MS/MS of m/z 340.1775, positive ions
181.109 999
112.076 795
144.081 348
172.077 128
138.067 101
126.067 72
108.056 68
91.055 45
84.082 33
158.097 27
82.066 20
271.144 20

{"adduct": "[M+H]+", "formula": "C18H21N5O2", "precursor_ion": "C18H22N5O2+", "fragments": "181.109 C8H13N4O+, 172.077 C11H10NO+, 144.081 C10H10N+, 138.067 C6H8N3O+, 112.076 C6H10NO+", "smiles": "n1cncn1CC1CN(Cc2cc(-c3ccc(C)cc3)no2)CCO1", "instrument": "Bruker timsTOF Pro 2", "collision_energy": "40 eV", "ccs": "181.5"}
